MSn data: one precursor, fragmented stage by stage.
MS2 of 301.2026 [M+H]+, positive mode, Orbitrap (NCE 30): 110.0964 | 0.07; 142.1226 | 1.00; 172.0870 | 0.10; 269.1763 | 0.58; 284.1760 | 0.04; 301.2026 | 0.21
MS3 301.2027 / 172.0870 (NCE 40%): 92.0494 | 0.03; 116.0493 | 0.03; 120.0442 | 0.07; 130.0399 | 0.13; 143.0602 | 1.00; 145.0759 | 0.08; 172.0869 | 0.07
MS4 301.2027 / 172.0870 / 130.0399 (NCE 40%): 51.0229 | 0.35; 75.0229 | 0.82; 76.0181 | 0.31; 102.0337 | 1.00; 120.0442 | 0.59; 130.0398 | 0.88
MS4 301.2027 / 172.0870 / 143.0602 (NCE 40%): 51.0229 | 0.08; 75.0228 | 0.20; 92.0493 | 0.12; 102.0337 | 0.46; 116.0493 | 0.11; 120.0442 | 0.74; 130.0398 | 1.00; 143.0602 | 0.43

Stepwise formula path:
C17H25N4O+, minus C7H15NO gives C10H10N3+, minus C3H6 gives C7H4N3+
C17H25N4O+, minus C7H15NO gives C10H10N3+, minus CH3N gives C9H7N2+
- State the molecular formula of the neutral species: C17H24N4O
- Structure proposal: COCC1(CNc2nc3ccccc3nc2C)CCNCC1
